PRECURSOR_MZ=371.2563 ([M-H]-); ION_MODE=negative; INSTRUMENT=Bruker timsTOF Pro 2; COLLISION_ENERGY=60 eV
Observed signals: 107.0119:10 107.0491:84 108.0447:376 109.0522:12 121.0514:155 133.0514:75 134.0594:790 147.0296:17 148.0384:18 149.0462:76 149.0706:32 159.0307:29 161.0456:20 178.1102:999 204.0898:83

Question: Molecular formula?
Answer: C20H32N6O
Question: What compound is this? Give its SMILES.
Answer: CC(C)C1N(C(=O)Nc2cnc(N3CCNCC3)nc2)CC12CCCCC2
